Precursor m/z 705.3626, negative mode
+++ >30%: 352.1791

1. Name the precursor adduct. [2M-H]-
2. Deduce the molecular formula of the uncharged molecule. C19H23N5O2
3. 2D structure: O=C(Nc1cc(-c2ccncc2)n[nH]1)C1CN(C(=O)C2CCCCC2)C1
4. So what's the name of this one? 1-cyclohexanecarbonyl-N-[3-(pyridin-4-yl)-1H-pyrazol-5-yl]azetidine-3-carboxamide
5. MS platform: Bruker timsTOF Pro 2
6. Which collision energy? 40 eV
7. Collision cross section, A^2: 279.0
